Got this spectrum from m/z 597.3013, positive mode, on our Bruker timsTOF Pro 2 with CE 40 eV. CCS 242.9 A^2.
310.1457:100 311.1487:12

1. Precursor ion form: [2M+Na]+
2. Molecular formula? C14H25NO3S
